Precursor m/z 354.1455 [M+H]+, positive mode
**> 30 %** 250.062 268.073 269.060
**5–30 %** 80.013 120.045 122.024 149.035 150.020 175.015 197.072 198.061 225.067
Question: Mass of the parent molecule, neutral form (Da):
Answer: 353.1376
Question: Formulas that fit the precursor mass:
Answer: C19H25ClFNS (+0.6 ppm), C19H19N3O4 (+1.9 ppm), C19H19F4NO (-5.8 ppm), C11H21ClF5N5 (-6.6 ppm); 64 CHNOPSFCl formulas within 10 ppm
Question: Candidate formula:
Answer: C19H19N3O4
Question: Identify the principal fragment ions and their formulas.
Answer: 268.073 C14H10N3O3+, 250.062 C14H8N3O2+, 175.015 C8H3N2O3+
Question: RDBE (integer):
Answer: 12
Question: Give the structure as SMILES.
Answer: c1cccc(-n2c(=O)[nH]c3oc(C)c(C(=O)NCC4CCC4)c3c2=O)c1
Question: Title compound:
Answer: N-(cyclobutylmethyl)-6-methyl-2,4-dioxo-3-phenyl-1H,2H,3H,4H-furo[2,3-d]pyrimidine-5-carboxamide
Question: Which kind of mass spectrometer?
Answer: Bruker timsTOF Pro 2
Question: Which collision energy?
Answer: 40 eV
Question: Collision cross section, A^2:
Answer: 186.1
